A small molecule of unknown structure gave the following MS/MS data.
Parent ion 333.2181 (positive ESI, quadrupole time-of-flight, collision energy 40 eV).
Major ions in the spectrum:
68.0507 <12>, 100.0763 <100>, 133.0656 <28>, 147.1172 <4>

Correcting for [M+H]+, the parent compound comes out at 333.2181 - 1.0073 = 332.2108 Da.
Taking C19H28N2O3 from the 19 candidates at 10 ppm (+2.5 ppm error, RDBE 7).
Explained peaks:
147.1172 C11H15+, loss of C8H14N2O3
133.0656 C9H9O+, loss of C10H20N2O2
100.0763 C5H10NO+, loss of C14H19NO2
68.0507 C4H6N+, loss of C15H23NO3
The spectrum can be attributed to (2S,4S)-1-[3-(4-tert-butylphenyl)propanoyl]-4-methoxypyrrolidine-2-carboxamide, C19H28N2O3, COC1CC(C(N)=O)N(C(=O)CCc2ccc(C(C)(C)C)cc2)C1.
